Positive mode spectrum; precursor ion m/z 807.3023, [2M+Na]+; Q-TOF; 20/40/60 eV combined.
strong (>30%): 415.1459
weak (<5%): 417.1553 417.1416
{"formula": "C23H24N2O2S"}
